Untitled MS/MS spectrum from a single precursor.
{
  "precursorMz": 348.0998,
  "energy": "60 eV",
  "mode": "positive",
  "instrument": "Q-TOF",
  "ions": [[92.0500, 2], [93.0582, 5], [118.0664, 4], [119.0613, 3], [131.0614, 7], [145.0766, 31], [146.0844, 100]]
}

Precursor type [M+H]+; M(neutral) = 348.0998 - 1.0073 = 347.0925 Da.
My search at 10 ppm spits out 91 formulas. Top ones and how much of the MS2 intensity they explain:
C18H18ClNO4 +0.3 ppm, 100%
C20H9N7 +1.7 ppm, 100%
C12H10F5N7 +2.1 ppm, 100%
C14H16F3N3O2S +2.9 ppm, 100%
C19H14ClN5 -3.6 ppm, 100%
Coverage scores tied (C14H16F3N3O2S, C20H9N7); formula set to C14H16F3N3O2S (+2.9 ppm, RDBE 7).
Candidate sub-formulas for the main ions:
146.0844 C9H10N2+, loss of C5H7F3NO2S
145.0766 C9H9N2+, loss of C5H8F3NO2S
118.0664 C5H9FNO+, loss of C9H8F2N2OS
Substructures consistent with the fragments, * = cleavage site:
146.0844 *Cc1cn2c(C)cccc2n1
145.0766 *Cc1cn2c(C)cccc2n1
Output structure Cc1cccc2nc(CS(=O)C(C)C(=O)NCC(F)(F)F)cn12, formula C14H16F3N3O2S.
